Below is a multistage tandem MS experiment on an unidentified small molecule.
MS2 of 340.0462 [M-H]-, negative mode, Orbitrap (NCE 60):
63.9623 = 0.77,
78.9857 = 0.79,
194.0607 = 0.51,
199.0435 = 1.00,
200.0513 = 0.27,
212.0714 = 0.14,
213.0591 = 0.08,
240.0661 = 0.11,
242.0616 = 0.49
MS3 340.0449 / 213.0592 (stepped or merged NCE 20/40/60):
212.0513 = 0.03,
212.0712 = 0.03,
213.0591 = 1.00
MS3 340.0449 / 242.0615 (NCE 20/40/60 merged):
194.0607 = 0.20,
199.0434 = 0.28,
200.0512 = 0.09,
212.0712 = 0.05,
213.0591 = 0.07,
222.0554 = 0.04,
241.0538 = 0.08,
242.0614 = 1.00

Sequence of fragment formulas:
C15H12F2NO4S-, minus C2H4FO3S gives C13H8FNO-
C15H12F2NO4S-, minus CH3FO2S gives C14H9FNO2-
Formula	C15H13F2NO4S
Class	Diphenylethers
Smiles	CC(=O)c1ccc(NS(C)(=O)=O)c(Oc2ccc(F)cc2F)c1
